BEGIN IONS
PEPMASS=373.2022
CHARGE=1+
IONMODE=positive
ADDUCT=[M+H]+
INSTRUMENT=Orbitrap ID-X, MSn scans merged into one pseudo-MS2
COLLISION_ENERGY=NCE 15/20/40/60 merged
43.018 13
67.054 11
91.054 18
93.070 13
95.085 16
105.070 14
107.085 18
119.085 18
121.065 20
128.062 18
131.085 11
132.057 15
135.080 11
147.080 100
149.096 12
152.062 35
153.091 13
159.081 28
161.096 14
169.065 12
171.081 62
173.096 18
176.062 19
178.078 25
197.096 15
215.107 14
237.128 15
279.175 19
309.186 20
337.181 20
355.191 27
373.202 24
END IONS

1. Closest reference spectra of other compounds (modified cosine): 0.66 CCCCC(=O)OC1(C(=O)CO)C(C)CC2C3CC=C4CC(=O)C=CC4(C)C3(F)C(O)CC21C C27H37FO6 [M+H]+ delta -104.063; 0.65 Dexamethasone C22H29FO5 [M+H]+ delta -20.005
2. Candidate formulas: C23H24N4O (-0.2 ppm), C19H29FO6 (+0.3 ppm), C20H25FN4O2 (-3.3 ppm), C22H28O5 (+3.4 ppm), C12H26F2N6O5 (+4.4 ppm); 30 CHNOPSFCl formulas within 5 ppm
3. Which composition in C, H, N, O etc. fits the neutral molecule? C22H28O5
4. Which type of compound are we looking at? Steroids and steroid derivatives / Hydroxysteroids
5. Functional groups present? ketone; alcohol; steroid-type tetracycle
6. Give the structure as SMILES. CC1CC2C3CCC4=CC(=O)C=CC4(C)C3C(=O)CC2(C)C1(O)C(=O)CO
7. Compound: meprednisone
